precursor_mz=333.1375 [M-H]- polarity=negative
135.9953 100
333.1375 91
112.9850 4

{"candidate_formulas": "C18H23ClN2O2 (-0.1 ppm), C17H23N2O3P (+0.4 ppm), C13H26ClF3N2S (-2.9 ppm), C11H20ClFN8O (+4.5 ppm), C16H22N4O2S (-4.7 ppm); 25 CHNOPSFCl formulas within 5 ppm", "formula": "C18H23ClN2O2", "smiles": "CCC(CC)C1CC(NC(=O)c2ccc(C#N)c(Cl)c2)CCO1", "instrument": "Orbitrap ID-X", "collision_energy": "merged NCE 20/30/60"}
